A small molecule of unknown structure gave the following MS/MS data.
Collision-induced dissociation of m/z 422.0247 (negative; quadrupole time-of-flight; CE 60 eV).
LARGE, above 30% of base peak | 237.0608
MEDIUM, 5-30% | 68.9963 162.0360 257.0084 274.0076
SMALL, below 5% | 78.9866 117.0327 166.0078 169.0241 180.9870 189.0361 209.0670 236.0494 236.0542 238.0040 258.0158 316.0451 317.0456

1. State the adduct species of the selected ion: [M-H]-
2. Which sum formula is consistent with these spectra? C17H14ClF4NO3S
3. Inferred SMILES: CC(NC(=O)c1cc(S(C)(=O)=O)ccc1Cl)(c1ccc(F)cc1)C(F)(F)F
